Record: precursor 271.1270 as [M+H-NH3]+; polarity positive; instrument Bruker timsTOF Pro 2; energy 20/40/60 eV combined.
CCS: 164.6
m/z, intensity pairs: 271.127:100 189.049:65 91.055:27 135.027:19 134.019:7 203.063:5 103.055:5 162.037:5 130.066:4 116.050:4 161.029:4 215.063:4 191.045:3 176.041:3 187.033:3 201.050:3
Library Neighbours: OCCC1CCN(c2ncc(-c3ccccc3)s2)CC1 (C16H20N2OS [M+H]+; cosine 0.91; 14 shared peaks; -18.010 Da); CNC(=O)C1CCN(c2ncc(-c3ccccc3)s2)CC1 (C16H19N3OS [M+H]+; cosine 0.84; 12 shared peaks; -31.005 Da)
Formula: C16H21N3S
Precursor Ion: C16H19N2S+
Fragments: 215.063 C12H11N2S+; 203.063 C11H11N2S+; 189.049 C10H9N2S+; 176.041 C9H8N2S+; 162.037 C9H8NS+; 161.029 C9H7NS+; 91.055 C7H7+
Smiles: NCCC1CCN(c2ncc(-c3ccccc3)s2)CC1
